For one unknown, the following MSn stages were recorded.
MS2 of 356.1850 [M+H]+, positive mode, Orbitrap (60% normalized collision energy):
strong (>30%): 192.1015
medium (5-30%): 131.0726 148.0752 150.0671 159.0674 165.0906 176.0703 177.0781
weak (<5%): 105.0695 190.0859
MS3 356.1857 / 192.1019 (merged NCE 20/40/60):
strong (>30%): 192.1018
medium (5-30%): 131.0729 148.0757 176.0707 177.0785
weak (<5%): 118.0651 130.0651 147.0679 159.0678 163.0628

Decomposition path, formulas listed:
C21H26NO4+, minus C10H12O2 gives C11H14NO2+
{"formula": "C21H25NO4", "name": "Rotundine", "smiles": "COc1cc2c(cc1OC)C1Cc3ccc(OC)c(OC)c3CN1CC2", "reported_from": "Corydalis cava, Stephania venosa and others"}
